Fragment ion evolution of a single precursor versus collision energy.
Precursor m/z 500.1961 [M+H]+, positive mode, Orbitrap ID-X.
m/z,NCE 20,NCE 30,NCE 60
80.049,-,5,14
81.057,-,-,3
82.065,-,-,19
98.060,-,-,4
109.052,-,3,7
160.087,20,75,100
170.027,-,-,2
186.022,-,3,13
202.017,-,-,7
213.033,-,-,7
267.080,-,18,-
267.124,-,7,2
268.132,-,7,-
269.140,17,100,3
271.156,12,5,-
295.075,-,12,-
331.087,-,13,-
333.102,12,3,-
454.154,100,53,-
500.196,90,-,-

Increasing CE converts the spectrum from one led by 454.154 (C22H24N5O4S+) to one led by 160.087 (C9H10N3+).
{"fragments": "454.154 C22H24N5O4S+, 333.102 C15H17N4O3S+, 271.156 C15H19N4O+, 269.140 C15H17N4O+, 267.080 C12H15N2O3S+, 186.022 C7H8NO3S+, 160.087 C9H10N3+, 82.065 C5H8N+", "formula": "C24H29N5O5S", "class": "Organoheterocyclic compounds / Benzimidazoles", "smiles": "O=S(=O)(c1c(C)[nH]c(C)c1C(=O)OCC)N1CCC(C(=O)N2CCn3c2nc2ccccc23)CC1"}
